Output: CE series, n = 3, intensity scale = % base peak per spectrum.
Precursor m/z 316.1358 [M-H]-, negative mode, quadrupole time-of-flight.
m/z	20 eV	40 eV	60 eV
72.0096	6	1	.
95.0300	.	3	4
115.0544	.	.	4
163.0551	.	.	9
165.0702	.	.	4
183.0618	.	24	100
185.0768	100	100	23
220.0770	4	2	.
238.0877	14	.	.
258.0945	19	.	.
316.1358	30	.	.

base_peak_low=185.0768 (C13H10F-); base_peak_high=183.0618 (C13H8F-)
Question: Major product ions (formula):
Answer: 258.0945 C15H13FNO2-; 238.0877 C15H12NO2-; 185.0768 C13H10F-; 183.0618 C13H8F-
Question: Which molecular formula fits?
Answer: C18H20FNO3
Question: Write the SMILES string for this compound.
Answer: CC(C)(O)C(O)C(=O)NC(c1ccccc1)c1ccc(F)cc1
